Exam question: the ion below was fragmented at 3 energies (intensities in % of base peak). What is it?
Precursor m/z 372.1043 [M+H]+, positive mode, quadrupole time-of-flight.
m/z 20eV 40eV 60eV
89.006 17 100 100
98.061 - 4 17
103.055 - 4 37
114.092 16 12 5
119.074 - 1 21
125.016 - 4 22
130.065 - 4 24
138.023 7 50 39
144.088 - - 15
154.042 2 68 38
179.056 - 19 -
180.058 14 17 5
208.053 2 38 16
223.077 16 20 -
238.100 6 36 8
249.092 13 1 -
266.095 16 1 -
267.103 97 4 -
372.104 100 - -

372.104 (C17H23ClNO4S+) rules the low-energy spectrum, and 89.006 (C3H5OS+) rules the high-energy one.
1. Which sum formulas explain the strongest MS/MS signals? 266.095 C14H17ClNO2+, 238.100 C13H17ClNO+, 208.053 C11H11ClNO+, 180.058 C10H11ClN+, 154.042 C8H9ClN+, 130.065 C9H8N+, 125.016 C7H6Cl+, 119.074 C8H9N+
2. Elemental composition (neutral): C17H22ClNO4S
3. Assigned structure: CC(C)(C(=O)N1CCOC(c2cccc(Cl)c2)C1)S(=O)(=O)C1CC1
